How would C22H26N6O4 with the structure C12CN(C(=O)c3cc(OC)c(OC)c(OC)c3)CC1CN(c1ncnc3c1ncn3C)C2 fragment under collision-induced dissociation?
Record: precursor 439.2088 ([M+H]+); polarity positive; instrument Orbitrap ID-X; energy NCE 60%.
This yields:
+++ (> 30 %): 195.0650 [C10H11O4+] | ++ (5–30 %): 79.0541 [C6H7+] / 109.0646 [C7H9O+] / 124.0517 [C7H8O2+] / 139.0752 [C8H11O2+] / 152.0466 [C8H8O3+] / 167.0702 [C9H11O3+] | + (≤ 5 %): 77.0384 [C6H5+] / 81.0333 [C5H5O+] / 81.0697 [C6H9+] / 95.0490 [C6H7O+] / 96.0568 [C6H8O+] / 111.0803 [C7H11O+] / 122.0360 [C7H6O2+] / 185.0809
